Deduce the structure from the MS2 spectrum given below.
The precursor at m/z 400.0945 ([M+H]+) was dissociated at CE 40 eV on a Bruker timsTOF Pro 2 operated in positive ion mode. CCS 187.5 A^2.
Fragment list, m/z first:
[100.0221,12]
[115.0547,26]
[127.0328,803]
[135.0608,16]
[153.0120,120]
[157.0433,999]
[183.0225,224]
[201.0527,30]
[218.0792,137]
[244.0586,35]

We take [M+H]+, so the intact neutral weighs 400.0945 - 1.0073 = 399.0872 Da.
Mass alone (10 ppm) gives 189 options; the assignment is C17H16F3N3O3S, error +1.9 ppm, RDBE 10.
Interpretation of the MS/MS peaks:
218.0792 C10H11F3NO+, loss of C7H6N2O2S
183.0225 C7H7N2O2S+, loss of C10H10F3NO
157.0433 C6H9N2OS+, loss of C11H8F3NO2
153.0120 C6H5N2OS+, loss of C11H12F3NO2
127.0328 C5H7N2S+, loss of C12H10F3NO3
Possible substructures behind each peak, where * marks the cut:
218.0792 *NC1(c2cccc(OC(F)(F)F)c2)CC1
183.0225 *C(=O)Nc1nc2c(s1)COCC2
157.0433 *Nc1nc2c(s1)COCC2
153.0120 *Nc1nc2c(s1)COCC2
The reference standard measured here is 1-{4H,6H,7H-pyrano[4,3-d][1,3]thiazol-2-yl}-3-{1-[3-(trifluoromethoxy)phenyl]cyclopropyl}urea, C17H16F3N3O3S, O=C(Nc1nc2c(s1)COCC2)NC1(c2cccc(OC(F)(F)F)c2)CC1.
